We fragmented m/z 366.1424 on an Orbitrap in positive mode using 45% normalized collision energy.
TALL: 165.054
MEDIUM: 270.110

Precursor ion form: [M+Na]+
MONOISOTOPIC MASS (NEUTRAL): 343.1532
Which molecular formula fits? C18H21N3O4
Resolved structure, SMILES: COc1cccc(C(=O)N2CCCC(Oc3cccnn3)C2)c1OC
